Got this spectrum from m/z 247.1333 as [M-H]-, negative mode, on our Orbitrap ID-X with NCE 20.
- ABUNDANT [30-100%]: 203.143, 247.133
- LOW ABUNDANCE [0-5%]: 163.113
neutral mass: 248.1412
candidate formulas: C10H21ClN4O (+0.8 ppm), C13H22F2S (-1.8 ppm), C15H20O3 (-2.7 ppm); 5 CHNOPSFCl formulas within 5 ppm
formula: C15H20O3
fragments: 203.143 C14H19O-
